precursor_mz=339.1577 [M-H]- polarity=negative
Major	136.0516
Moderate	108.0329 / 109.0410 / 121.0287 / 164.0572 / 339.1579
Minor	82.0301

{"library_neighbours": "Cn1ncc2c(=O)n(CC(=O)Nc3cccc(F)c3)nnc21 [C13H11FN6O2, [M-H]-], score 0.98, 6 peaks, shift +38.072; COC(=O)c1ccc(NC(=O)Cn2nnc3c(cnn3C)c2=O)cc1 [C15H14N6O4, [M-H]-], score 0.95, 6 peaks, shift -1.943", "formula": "C17H20N6O2", "smiles": "CCC(C)c1ccc(NC(=O)Cn2nnc3c(cnn3C)c2=O)cc1", "instrument": "Bruker timsTOF Pro 2", "collision_energy": "20 eV", "ccs": "191.3"}
